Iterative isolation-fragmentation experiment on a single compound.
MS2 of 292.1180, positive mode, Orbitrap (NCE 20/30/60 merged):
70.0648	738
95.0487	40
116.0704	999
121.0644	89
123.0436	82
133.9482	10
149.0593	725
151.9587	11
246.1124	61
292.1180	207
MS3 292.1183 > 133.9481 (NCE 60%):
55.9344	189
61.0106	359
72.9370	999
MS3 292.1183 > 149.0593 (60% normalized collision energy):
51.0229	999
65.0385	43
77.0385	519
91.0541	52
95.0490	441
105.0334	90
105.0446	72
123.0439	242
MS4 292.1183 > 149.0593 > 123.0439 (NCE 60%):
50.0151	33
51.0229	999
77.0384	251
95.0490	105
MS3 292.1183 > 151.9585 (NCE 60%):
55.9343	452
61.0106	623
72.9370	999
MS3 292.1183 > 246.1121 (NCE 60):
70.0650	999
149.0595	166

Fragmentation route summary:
C15H18NO5+ -(C6H9NO3)-> C9H9O2+ -(C2H2)-> C7H7O2+
C15H18NO5+ -(CH2O2)-> C14H16NO3+
1. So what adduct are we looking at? [M+H]+
2. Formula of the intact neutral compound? C15H17NO5
3. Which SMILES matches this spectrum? O=C(O)C1CCCN1C(=O)Cc1ccc2c(c1)OCCO2
